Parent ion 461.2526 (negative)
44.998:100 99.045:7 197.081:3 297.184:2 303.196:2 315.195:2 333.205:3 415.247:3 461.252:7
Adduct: [M+HCOO]-
Neutral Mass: 416.2563
Formula: C25H36O5
Fragments: 415.247 C25H35O5-; 333.205 C20H29O4-; 99.045 C5H7O2-; 44.998 CHO2-
Neutral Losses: CH2O2 (formic acid from the adduct) to 415.247
Class: Prenol lipids / Diterpenoids
Np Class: Terpenoids / Sesquiterpenoids / Bisabolane sesquiterpenoids
Smiles: CC(C)=CCCC1(C)C=CC(OC(=O)C=C(C)C)C(C)(O)C=CC(=O)C(CO)=CC1
Name: vibsanin B
Main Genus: Viburnum
Instrument: Orbitrap ID-X
Collision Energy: NCE 15/20/60 merged
